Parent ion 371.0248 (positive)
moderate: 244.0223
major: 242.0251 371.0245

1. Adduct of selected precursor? [M+H]+
2. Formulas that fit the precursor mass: C16H4F6N2O2 (-0.5 ppm), C14H9F3N4OS2 (+1.4 ppm), C15H9ClF2N2O5 (+1.9 ppm), C9H9F6N2O5P (+5.9 ppm); 186 CHNOPSFCl formulas within 10 ppm
3. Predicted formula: C14H9F3N4OS2
4. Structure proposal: O=C(NCc1csc(-c2ccc(C(F)(F)F)cc2)n1)c1cnsn1
5. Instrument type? Bruker timsTOF Pro 2
6. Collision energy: 20 eV
7. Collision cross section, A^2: 179.7
